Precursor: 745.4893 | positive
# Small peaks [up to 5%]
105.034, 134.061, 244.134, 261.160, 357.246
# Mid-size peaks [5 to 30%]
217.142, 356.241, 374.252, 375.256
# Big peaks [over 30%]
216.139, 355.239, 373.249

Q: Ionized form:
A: [2M+H]+
Q: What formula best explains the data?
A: C22H32N2O3
Q: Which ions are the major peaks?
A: 373.249 C22H33N2O3+; 355.239 C22H31N2O2+; 216.139 C14H18NO+
Q: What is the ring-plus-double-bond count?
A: 8
Q: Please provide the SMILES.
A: CCC1(C(=O)NCC2CCCCC2O)CCN(C(=O)c2ccccc2)CC1
Q: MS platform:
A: Bruker timsTOF Pro 2
Q: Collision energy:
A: stepped 20/40/60 eV
Q: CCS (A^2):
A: 288.4
